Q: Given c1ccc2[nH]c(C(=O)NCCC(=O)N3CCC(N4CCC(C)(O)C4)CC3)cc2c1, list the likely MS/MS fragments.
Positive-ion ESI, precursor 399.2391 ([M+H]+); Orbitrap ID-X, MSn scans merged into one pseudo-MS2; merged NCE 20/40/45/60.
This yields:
{"mass": [84.081, 89.039, 95.049, 124.112, 130.065, 144.044, 239.175, 399.239], "rel": [25, 58, 23, 100, 58, 68, 15, 39], "ann": ["C5H10N+", "", "C6H7O+", "C8H14N+", "", "C9H6NO+", "C13H23N2O2+", "C22H31N4O3+"]}
